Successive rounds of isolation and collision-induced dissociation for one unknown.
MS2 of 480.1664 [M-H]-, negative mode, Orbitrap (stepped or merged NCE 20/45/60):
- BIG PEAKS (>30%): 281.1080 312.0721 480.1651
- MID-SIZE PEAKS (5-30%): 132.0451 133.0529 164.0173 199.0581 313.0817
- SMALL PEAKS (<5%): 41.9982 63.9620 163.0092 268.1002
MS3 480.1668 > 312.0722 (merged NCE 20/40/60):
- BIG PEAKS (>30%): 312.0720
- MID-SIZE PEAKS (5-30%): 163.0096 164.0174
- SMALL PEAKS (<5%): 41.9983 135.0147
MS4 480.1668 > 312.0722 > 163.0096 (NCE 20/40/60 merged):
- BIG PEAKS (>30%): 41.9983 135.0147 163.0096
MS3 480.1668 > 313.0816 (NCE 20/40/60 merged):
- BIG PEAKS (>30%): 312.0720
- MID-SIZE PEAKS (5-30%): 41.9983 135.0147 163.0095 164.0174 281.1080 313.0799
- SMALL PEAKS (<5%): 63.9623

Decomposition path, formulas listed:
C27H30NO3S2- -(C13H12)-> C14H18NO3S2- -(C6H13O2S)-> C8H5NOS-
C27H30NO3S2- -(C13H11)-> C14H19NO3S2-
- MolecularFormula: C27H31NO3S2
- Structure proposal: CCCCCCS(=O)(=O)NC(=O)c1ccc(CSCc2ccc(-c3ccccc3)cc2)cc1
